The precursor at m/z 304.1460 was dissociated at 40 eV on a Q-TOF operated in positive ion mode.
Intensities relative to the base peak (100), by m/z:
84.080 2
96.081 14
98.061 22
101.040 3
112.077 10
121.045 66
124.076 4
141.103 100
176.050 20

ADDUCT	[M+H]+
NEUTRAL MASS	303.1383
FORMULA	C16H18FN3O2
SMILES	NC(=O)C1CCN(Cc2ncc(-c3ccc(F)cc3)o2)CC1
